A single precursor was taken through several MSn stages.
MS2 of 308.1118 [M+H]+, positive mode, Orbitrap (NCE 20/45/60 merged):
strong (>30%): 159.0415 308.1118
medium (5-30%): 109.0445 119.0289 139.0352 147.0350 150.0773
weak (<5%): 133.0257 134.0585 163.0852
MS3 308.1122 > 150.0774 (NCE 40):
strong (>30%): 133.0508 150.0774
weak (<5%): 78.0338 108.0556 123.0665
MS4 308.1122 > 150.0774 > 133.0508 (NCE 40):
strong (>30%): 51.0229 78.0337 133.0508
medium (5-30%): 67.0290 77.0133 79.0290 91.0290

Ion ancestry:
C14H13F3N5+ -(C8H5F3)-> C6H8N5+ -(H3N)-> C6H5N4+
{"formula": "C14H12F3N5", "name": "1-methyl-N-[2-(2,3,4-trifluorophenyl)ethyl]-1H-pyrazolo[3,4-d]pyrimidin-4-amine", "smiles": "Cn1ncc2c(NCCc3ccc(F)c(F)c3F)ncnc21"}
